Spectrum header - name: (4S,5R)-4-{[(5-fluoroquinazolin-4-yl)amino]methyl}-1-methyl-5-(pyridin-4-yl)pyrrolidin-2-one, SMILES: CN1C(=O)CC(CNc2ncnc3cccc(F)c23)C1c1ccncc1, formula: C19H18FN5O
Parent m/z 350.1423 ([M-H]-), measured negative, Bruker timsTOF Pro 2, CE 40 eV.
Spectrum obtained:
129.0457/0.07
135.0359/0.14
156.0557/0.05
162.0470/1.00
173.0714/0.02
184.0518/0.03
208.0509/0.04
350.1440/0.08
